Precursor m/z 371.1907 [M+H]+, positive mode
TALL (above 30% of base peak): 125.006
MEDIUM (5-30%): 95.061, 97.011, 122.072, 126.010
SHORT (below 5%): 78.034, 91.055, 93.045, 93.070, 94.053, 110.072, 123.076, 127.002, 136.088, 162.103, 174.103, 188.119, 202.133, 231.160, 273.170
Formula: C20H26N4OS
Fragments: 136.088 C7H10N3+; 125.006 C6H5OS+; 122.072 C6H8N3+; 97.011 C5H5S+; 95.061 C5H7N2+
Rdbe: 10
Smiles: Cc1ccc(N2CCC3(CC2)CC(C)N(C(=O)c2ccc(C)s2)C3)nn1
Instrument: Bruker timsTOF Pro 2
Collision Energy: 60 eV
Ccs: 192.1
